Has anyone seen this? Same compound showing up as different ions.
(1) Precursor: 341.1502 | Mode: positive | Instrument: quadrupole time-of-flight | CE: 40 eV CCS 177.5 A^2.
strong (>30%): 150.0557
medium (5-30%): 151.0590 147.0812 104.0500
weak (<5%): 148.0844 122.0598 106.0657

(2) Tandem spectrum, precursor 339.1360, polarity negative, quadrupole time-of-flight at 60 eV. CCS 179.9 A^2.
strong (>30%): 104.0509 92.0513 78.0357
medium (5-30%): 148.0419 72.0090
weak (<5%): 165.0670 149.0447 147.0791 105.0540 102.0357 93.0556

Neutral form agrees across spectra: 340.1429 from 341.1502 as [M+H]+, 340.1433 from 339.1360 as [M-H]-.
- Chemical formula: C19H20N2O4
- Top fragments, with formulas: from the [M+H]+ precursor, 150.0557 C8H8NO2+, 147.0812 C10H11O+, 104.0500 C7H6N+
- Resolved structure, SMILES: c12ccc(CC(=O)NC(Cc3ccncc3)C(=O)O)cc1CCCO2
